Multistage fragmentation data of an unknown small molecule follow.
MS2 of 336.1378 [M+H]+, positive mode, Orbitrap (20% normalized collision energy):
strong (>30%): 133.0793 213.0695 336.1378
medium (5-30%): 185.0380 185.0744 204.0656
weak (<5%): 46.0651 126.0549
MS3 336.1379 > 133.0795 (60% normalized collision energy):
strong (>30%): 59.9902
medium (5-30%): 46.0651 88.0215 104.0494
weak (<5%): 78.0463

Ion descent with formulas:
C16H22N3O3S+ -(C11H9NO3)-> C5H13N2S+
Which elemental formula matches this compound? C16H21N3O3S. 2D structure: CCN=C1SC(C(=O)Nc2ccccc2OC)CC(=O)N1CC. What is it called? 3-ethyl-2-(ethylimino)-N-(2-methoxyphenyl)-4-oxo-1,3-thiazinane-6-carboxamide.
